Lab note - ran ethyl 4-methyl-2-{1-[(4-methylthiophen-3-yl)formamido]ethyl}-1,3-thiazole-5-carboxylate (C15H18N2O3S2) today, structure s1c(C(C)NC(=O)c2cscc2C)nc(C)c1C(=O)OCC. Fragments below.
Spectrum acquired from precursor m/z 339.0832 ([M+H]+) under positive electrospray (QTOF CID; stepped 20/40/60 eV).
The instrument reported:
> 97.0107=14 <C5H5S+>
> 125.0059=100 <C6H5OS+>
> 126.0374=3 <C6H8NS+>
> 127.0025=5
> 170.0274=17 <C7H8NO2S+>
> 198.0588=23 <C9H12NO2S+>
> 339.0838=12 <C15H19N2O3S2+>
